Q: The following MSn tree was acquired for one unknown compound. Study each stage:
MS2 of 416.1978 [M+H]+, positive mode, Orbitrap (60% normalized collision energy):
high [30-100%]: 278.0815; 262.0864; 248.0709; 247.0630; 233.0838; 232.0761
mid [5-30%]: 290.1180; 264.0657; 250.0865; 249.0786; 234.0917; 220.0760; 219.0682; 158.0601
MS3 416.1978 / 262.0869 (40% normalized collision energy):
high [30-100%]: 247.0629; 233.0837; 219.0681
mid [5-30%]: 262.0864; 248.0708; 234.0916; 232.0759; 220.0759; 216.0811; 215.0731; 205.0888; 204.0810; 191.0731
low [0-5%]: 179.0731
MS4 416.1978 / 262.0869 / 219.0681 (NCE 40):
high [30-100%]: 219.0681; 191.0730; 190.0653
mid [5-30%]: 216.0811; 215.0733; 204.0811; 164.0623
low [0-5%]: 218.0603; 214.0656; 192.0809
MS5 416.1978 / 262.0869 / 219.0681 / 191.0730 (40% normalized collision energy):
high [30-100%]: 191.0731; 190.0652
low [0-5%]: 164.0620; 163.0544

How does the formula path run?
C25H26N3O3+, minus C8H14N2O gives C17H12NO2+, minus C2H3O gives C15H9NO+, minus CO gives C14H9N+
Q: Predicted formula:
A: C25H25N3O3
Q: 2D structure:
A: CCOc1cc(C(Nc2cc(C)ccn2)c2ccc3cccnc3c2O)ccc1OC
